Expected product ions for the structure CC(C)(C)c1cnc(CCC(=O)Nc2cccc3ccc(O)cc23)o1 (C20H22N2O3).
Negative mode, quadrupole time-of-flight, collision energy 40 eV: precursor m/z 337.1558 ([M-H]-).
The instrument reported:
big peaks [over 30%]: 158.061 [C10H8NO-]. mid-size peaks [5 to 30%]: 134.097 [C9H12N-] 152.107 [C9H14NO-] 157.053 [C10H7NO-] 181.054 [C12H7NO-] 184.041 [C11H6NO2-] 194.061 [C13H8NO-] 319.146 [C20H19N2O2-]. small peaks [up to 5%]: 124.076 [C7H10NO-] 220.064 337.157 [C20H21N2O3-].
